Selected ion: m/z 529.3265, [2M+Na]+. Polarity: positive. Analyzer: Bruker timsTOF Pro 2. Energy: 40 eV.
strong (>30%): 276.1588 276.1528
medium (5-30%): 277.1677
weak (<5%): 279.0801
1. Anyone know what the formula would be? C14H23NO3
2. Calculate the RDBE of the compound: 4
